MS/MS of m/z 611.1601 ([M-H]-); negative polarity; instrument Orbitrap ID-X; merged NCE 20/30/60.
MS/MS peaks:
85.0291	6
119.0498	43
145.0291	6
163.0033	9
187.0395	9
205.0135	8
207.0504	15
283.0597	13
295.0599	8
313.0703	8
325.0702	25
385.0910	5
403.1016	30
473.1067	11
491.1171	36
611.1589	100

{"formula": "C27H32O16", "smiles": "OC1C(O)C(CO)OC(C2(O)C(=O)C(=C(O)C=Cc3ccc(O)cc3)C(O)=C(C3OC(CO)C(O)C(O)C3O)C2=O)C1O", "name": "Hydroxysafflor Yellow A", "main_genus": "Carthamus"}
